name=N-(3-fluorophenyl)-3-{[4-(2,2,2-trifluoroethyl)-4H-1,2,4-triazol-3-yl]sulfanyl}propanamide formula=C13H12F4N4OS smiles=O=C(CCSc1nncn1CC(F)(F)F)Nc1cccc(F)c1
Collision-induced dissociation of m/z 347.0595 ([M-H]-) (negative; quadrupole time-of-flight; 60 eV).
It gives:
83.005 (2); 86.970 (2); 90.010 (4); 110.016 (2); 130.022 (14); 141.988 (100); 150.029 (25); 161.995 (5)
CCS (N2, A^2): 176.6
